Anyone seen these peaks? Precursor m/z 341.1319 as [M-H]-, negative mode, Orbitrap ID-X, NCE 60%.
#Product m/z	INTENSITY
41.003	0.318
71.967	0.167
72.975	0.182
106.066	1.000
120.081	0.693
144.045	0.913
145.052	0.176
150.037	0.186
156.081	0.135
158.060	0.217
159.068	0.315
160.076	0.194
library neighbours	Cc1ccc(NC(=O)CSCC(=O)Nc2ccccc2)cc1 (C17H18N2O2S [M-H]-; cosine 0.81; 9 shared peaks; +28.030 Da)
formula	C19H22N2O2S
fragments	160.076 C10H10NO-; 150.037 C8H8NS-; 145.052 C9H7NO-; 144.045 C9H6NO-; 120.081 C8H10N-; 106.066 C7H8N-; 72.975 C2HOS-; 41.003 C2HO-
smiles	CCc1ccccc1NC(=O)CSCC(=O)Nc1ccc(C)cc1
